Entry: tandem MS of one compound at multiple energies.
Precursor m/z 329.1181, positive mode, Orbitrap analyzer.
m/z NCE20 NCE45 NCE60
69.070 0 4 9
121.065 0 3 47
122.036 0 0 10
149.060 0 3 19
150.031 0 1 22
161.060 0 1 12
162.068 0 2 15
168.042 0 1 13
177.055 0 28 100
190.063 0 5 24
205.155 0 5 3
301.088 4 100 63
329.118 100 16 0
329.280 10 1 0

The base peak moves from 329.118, C19H18FO4+, at the lowest energy to 177.055, C10H9O3+, at the highest.
1. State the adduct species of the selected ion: [M+H]+
2. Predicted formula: C19H17FO4
3. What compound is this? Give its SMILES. c1(Oc2c(C)oc3c(C)c(OCC)ccc3c2=O)ccc(F)cc1
